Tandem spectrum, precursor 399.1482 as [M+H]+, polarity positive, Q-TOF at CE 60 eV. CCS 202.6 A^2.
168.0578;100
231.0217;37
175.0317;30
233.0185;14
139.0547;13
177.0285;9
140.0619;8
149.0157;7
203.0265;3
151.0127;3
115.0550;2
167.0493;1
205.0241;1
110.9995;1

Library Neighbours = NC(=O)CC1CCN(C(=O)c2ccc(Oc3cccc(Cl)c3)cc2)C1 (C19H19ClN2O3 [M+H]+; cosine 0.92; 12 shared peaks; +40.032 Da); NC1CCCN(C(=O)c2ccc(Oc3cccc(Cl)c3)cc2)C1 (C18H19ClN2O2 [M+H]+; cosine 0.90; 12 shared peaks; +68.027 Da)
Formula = C22H23ClN2O3
Smiles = O=C(c1ccc(Oc2cccc(Cl)c2)cc1)N1CCC(N2CCCC2=O)CC1
